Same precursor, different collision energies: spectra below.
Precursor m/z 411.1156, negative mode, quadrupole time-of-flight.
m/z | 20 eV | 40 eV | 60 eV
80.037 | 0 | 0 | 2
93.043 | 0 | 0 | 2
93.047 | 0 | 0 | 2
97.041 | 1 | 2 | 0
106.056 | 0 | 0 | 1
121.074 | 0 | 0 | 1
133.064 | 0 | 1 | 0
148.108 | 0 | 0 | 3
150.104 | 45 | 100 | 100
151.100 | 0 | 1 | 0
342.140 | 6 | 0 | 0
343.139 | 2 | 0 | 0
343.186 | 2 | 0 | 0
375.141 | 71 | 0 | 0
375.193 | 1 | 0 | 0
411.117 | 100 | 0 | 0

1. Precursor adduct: [M+Cl]-
2. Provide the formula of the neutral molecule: C19H22ClFN4O
3. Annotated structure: c1(F)ccc(C2(CNC(=O)N3CCCC(c4ncc[nH]4)C3)CC2)c(Cl)c1
4. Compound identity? N-{[1-(2-chloro-4-fluorophenyl)cyclopropyl]methyl}-3-(1H-imidazol-2-yl)piperidine-1-carboxamide
